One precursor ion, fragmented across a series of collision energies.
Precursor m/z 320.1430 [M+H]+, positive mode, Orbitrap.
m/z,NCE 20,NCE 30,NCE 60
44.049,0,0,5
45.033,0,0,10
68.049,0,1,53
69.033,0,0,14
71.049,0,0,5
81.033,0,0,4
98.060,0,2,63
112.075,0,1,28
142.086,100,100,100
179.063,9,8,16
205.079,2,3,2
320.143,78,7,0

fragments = 179.063 C9H11N2S+, 142.086 C7H12NO2+, 112.075 C6H10NO+, 98.060 C5H8NO+, 69.033 C4H5O+, 68.049 C4H6N+, 45.033 C2H5O+
formula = C16H21N3O2S
smiles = Cc1nn(CCNC(=O)C2CCOC2)c(C)c1-c1cccs1
